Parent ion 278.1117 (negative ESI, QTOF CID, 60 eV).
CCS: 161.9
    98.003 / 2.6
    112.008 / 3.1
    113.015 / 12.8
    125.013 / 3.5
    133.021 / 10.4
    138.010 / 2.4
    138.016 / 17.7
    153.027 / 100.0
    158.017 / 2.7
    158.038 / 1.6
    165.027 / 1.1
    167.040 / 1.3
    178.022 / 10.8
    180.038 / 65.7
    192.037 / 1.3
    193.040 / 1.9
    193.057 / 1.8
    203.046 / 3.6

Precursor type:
[M-H]-
Monoisotopic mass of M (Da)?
279.1183
Which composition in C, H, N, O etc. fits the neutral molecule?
C14H15F2N3O
Give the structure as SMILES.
OC1CCC(CNc2cnc3cc(F)c(F)cc3n2)C1
